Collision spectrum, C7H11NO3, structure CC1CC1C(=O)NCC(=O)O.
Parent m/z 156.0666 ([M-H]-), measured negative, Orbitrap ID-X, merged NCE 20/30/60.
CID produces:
74.024 27
110.061 25
112.077 472
156.066 999
